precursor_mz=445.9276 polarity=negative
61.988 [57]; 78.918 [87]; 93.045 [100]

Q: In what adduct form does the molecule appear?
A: [M+Cl]-
Q: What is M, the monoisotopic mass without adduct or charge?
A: 410.9582
Q: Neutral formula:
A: C15H15Br2N3O
Q: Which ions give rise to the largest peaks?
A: 93.045 C5H5N2-, 78.918 Br-
Q: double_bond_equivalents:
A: 9
Q: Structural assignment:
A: CC(C)c1cc(Br)c(NC(=O)Nc2cccnc2)c(Br)c1
Q: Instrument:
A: Orbitrap ID-X
Q: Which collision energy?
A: 60% (normalized)
